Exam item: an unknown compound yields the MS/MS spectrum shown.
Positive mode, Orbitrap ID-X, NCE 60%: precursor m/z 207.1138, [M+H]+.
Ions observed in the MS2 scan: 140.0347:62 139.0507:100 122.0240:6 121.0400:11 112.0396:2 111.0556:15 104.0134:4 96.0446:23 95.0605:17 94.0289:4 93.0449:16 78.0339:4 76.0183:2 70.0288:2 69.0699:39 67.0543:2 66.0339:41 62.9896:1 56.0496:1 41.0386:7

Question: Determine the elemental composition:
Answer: C11H14N2O2
Question: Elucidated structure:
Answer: OC(=O)c1ccnc(NC2CCCC2)c1
Question: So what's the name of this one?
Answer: 2-(CYCLOPENTYLAMINO)ISONICOTINIC ACID
